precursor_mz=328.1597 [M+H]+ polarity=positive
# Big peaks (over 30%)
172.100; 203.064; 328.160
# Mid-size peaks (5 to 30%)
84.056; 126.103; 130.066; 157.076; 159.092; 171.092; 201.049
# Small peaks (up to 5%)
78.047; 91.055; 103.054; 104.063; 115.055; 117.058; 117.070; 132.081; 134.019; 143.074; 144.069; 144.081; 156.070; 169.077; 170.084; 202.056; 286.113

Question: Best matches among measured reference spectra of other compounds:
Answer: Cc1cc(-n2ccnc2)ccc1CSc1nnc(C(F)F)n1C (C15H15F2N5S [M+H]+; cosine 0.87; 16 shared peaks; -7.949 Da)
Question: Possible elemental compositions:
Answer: C17H21N5S (+2.0 ppm), C10H22FN5O6 (-9.1 ppm), C13H23F2NO6 (+9.4 ppm); 35 CHNOPSFCl formulas within 10 ppm
Question: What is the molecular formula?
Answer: C17H21N5S
Question: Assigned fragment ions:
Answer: 203.064 C11H11N2S+; 172.100 C11H12N2+; 171.092 C11H11N2+; 159.092 C10H11N2+; 126.103 C6H12N3+
Question: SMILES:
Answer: Cc1cc(-n2ccnc2)ccc1CSc1nnc(C)n1C(C)C
Question: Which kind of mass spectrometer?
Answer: Bruker timsTOF Pro 2
Question: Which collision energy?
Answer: 20/40/60 eV combined
Question: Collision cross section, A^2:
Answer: 177.9
